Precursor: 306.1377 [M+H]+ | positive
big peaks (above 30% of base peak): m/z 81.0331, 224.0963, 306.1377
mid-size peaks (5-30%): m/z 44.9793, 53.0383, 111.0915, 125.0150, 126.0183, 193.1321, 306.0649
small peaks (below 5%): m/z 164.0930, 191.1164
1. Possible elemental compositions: C12H21FN3O3P (-0.1 ppm), C14H19N5OS (-2.0 ppm), C14H25ClNO2P (-2.4 ppm), C9H22F2N3O4P (-3.9 ppm); 14 CHNOPSFCl formulas within 5 ppm
2. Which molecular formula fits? C14H19N5OS
3. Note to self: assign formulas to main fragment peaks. 224.0963 C9H14N5S+, 81.0331 C5H5O+, 53.0383 C4H5+
4. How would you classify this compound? Aminotriazines
5. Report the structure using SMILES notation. Nc1nc(CSCc2ccco2)nc(N2CCCCC2)n1
6. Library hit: [1,3,5]Triazine, 2-amino-4-(furan-2-ylmethylsulfanylmethyl)-6-(piperidin-1-yl)-
7. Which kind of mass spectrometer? Orbitrap ID-X, MSn scans merged into one pseudo-MS2
8. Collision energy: stepped or merged NCE 20/30/40/60
